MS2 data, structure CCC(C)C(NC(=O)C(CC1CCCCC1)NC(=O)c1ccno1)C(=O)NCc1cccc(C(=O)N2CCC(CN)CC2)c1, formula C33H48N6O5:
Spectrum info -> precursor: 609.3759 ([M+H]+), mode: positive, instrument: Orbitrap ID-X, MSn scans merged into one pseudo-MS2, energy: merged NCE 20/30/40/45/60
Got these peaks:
- HIGH (> 30 %): 65.0386 [C5H5+]	86.0964 [C5H12N+]	91.0543 [C7H7+]	96.0809 [C6H10N+]	106.0652 [C7H8N+]	119.0493 [C8H7O+]	134.0602 [C8H8NO+]	214.1231 [C14H16NO+]	231.1498 [C14H19N2O+]	248.1763 [C14H22N3O+]
- MID (5–30 %): 68.0495 [C4H6N+]	77.0386 [C6H5+]	79.0543 [C6H7+]	80.0495 [C5H6N+]	81.0574 [C5H7N+]	95.0492 [C6H7O+]
